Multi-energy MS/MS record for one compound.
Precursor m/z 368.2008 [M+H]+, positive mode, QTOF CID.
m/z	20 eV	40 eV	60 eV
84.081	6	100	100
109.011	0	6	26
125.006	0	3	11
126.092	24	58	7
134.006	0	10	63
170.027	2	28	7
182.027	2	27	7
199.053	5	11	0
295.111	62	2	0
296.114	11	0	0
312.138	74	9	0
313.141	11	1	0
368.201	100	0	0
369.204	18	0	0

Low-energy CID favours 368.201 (C18H30N3O3S+), whereas high-energy CID favours 84.081 (C5H10N+).
FORMULA	C18H29N3O3S
SMILES	CC(=O)N1CCC(NCc2ccccc2S(=O)(=O)NC(C)(C)C)CC1
